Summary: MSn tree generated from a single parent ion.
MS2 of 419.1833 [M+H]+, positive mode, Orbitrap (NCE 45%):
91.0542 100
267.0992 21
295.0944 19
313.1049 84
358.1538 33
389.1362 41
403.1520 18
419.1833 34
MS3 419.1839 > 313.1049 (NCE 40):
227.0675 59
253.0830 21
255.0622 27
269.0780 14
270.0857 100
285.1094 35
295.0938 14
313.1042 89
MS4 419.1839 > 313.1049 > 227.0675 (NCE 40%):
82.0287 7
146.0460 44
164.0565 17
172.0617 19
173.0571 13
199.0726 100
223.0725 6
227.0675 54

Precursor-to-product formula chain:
C22H23N6O3+ -(C8H10)-> C14H13N6O3+
{"formula": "C22H22N6O3", "smiles": "COc1cc(Nc2nc(NCc3ccccc3)c3nccnc3n2)cc(OC)c1OC"}
